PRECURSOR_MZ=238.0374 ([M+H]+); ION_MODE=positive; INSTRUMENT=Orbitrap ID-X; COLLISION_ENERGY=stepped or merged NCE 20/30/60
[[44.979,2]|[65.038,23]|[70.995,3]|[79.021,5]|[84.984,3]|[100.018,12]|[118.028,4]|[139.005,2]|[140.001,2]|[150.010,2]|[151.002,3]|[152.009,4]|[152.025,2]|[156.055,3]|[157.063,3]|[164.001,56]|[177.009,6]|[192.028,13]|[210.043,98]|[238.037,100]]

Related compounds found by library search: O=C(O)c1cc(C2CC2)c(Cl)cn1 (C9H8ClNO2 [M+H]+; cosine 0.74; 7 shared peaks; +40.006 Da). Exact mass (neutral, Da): 237.0305. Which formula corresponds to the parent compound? C10H8ClN3O2. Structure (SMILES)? O=C(O)c1cc(C2CC2)nc2c(Cl)cnn12.
